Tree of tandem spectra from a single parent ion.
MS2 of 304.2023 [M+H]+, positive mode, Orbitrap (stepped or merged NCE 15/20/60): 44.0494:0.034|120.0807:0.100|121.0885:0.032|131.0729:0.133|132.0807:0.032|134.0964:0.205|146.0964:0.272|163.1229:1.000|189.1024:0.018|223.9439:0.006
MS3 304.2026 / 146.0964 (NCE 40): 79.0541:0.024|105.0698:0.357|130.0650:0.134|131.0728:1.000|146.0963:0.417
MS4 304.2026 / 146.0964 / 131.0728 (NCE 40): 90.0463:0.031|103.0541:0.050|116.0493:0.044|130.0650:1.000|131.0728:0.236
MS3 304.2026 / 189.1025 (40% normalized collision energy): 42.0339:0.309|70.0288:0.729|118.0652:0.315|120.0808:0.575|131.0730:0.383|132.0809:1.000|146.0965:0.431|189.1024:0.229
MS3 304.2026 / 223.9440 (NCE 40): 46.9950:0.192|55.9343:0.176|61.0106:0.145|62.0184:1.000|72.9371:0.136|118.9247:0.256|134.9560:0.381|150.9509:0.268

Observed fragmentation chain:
C17H26N3O2+, minus C7H14N2O2 gives C10H12N+, minus CH3 gives C9H9N+
C17H26N3O2+, minus C6H13NO gives C11H13N2O+
1. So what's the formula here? C17H25N3O2
2. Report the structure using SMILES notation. CN1CCN(C(=O)NC2CCC(O)CC2)Cc2ccccc21
